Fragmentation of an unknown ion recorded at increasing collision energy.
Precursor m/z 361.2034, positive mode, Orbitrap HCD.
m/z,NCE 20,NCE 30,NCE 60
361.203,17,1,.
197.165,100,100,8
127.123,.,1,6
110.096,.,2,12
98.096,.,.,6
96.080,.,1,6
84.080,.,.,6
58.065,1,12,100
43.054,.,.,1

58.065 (C3H8N+) becomes the base peak at high energy, while 197.165 (C11H21N2O+) holds that role at low energy.
Adduct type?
[M+H]+
Which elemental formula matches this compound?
C19H25FN4O2
In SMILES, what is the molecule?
CC(C)C(=O)NCC1CCCN(Cc2nc(-c3ccc(F)cc3)no2)C1
